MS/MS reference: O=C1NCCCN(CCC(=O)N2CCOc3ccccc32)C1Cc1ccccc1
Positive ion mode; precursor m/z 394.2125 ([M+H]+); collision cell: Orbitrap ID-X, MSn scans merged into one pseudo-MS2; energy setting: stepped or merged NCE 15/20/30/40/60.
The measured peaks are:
tall (over 30%): 44.0494,56.0494,98.0599,105.0697,134.0963,146.0962,189.1386,217.1337,233.1285,394.2122
medium (5 to 30%): 58.0650,70.0649,129.0697,132.0806,134.0598,148.0755,160.1120,190.0862,231.1493,366.2172
